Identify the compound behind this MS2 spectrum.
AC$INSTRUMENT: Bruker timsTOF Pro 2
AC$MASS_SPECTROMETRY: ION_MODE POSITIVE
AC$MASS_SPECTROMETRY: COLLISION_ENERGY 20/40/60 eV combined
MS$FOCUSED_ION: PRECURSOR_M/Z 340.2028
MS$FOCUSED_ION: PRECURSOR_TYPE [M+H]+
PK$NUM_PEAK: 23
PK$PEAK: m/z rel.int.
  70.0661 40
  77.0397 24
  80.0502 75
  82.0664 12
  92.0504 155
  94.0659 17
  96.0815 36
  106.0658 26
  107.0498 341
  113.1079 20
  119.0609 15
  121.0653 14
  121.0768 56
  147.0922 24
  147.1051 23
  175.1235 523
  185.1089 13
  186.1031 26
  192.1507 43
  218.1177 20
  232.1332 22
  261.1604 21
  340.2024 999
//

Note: [M+H]+ assumed; M = 340.2028 - 1.0073 = 339.1955 Da.
Elemental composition C20H25N3O2 (+2.5 ppm, RDBE 10), picked from 29 formulas within 10 ppm.
Candidate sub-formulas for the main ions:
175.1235 C11H15N2+, loss of C9H11NO2
121.0768 C7H9N2+, loss of C13H17NO2
107.0498 C7H7O+, loss of C13H19N3O; hydroxybenzyl
92.0504 C6H6N+, loss of C14H20N2O2
80.0502 C5H6N+, loss of C15H20N2O2
Candidate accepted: C1CC(NC(=O)CCc2ccc(O)cc2)CCN1Cc1ccncc1, C20H25N3O2.
